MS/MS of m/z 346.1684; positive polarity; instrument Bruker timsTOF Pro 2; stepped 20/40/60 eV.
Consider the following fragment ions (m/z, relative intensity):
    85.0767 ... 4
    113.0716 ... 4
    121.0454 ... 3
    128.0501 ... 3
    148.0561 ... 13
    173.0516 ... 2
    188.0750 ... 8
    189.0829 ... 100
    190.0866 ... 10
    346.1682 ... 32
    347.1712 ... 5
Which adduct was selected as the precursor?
[M+H]+
Molecular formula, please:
C17H20FN5O2
Tentative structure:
Cn1ccnc1C(NC(=O)CN1CCNC(=O)C1)c1ccc(F)cc1
